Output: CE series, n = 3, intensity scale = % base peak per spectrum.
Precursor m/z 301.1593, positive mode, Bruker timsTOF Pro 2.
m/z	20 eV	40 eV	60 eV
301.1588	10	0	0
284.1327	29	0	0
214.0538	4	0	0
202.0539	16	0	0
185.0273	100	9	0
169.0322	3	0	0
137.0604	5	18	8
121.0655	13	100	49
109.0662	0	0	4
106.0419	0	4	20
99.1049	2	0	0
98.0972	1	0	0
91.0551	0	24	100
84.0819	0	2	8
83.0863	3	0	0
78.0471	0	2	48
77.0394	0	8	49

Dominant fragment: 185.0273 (C8H9O3S+) at low energy, 91.0551 (C7H7+) at high energy.
adduct	[M+H]+
fragments	284.1327 C14H22NO3S+; 202.0539 C8H12NO3S+; 185.0273 C8H9O3S+; 121.0655 C8H9O+; 106.0419 C7H6O+; 91.0551 C7H7+; 78.0471 C6H6+; 77.0394 C6H5+
formula	C14H24N2O3S
smiles	C(C)C(N)(CC)CNS(=O)(=O)c1ccc(OC)cc1C
